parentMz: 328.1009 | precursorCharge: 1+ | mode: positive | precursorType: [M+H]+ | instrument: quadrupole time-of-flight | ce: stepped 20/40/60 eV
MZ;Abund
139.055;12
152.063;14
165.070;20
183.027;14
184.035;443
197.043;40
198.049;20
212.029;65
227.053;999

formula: C18H17NO3S
smiles: c1(Sc2ccccc2)cc(C)ccc1C(=O)N1CC(C(=O)O)C1
